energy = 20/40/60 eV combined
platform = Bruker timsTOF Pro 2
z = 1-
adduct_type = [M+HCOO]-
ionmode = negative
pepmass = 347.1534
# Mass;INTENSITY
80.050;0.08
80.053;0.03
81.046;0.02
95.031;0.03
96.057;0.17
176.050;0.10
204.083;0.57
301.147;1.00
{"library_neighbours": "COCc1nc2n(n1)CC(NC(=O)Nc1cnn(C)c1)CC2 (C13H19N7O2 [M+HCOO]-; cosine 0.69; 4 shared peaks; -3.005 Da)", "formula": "C16H19FN4O", "smiles": "Cn1cc(NC(=O)NC(c2ccc(F)cc2)C2CCC2)cn1"}
